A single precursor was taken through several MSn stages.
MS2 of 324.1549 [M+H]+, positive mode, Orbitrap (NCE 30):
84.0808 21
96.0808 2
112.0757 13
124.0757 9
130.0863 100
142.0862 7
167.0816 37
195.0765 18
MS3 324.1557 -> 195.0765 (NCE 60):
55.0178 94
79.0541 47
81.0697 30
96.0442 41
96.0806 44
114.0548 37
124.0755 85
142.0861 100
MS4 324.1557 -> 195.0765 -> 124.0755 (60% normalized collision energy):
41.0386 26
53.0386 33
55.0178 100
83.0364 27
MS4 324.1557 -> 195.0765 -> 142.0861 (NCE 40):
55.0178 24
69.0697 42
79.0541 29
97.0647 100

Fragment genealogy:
C15H22N3O5+ -(C6H11NO2)-> C9H11N2O3+ -(C2HNO2)-> C7H10NO+
1. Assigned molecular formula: C15H21N3O5
2. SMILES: CC1(C(=O)O)CCN(C(=O)C2CCC3(CC2)NC(=O)NC3=O)C1
